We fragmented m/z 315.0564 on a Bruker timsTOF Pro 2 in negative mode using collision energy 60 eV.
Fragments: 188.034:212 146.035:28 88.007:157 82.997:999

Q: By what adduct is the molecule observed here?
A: [M-H]-
Q: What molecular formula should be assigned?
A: C14H12N4O3S
Q: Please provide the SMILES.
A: n1cc(NC(=O)c2cccs2)cc2c(=O)n(C)c(=O)n(C)c12
